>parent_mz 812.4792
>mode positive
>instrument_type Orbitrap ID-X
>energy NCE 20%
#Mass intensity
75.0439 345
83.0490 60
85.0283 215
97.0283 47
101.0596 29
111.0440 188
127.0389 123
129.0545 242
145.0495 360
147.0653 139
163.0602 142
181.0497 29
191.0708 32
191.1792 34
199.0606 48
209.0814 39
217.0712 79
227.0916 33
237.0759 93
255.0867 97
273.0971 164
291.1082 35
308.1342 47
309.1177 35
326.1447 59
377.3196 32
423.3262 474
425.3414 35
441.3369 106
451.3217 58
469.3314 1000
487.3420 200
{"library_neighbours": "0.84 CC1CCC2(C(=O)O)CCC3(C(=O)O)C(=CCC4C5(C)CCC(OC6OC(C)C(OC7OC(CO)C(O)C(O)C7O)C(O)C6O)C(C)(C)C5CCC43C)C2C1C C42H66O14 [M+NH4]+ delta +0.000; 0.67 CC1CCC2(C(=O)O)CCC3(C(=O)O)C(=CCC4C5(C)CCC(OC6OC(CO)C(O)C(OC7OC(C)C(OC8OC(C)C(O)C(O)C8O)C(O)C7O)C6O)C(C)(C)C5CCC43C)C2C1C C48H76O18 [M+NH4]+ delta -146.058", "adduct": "[M+NH4]+", "formula": "C42H66O14", "fragments": "469.3314 C30H45O4+, 423.3262 C29H43O2+, 145.0495 C6H9O4+, 129.0545 C6H9O3+, 75.0439 C3H7O2+", "class": "Terpene glycosides", "np_class": "Terpenoids; Triterpenoids; Ursane and Taraxastane triterpenoids", "groups": "carboxylic acid, alcohol, glycoside", "smiles": "CC1CCC2(C(=O)O)CCC3(C(=O)O)C(=CCC4C5(C)CCC(OC6OC(C)C(O)C(OC7OC(CO)C(O)C(O)C7O)C6O)C(C)(C)C5CCC43C)C2C1C", "name": "Quinovic acid glycoside 2"}
